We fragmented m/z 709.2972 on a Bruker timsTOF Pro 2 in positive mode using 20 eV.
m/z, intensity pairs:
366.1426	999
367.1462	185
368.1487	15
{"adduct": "[2M+Na]+", "formula": "C18H21N3O4", "fragments": "366.1426 C18H21N3NaO4+"}
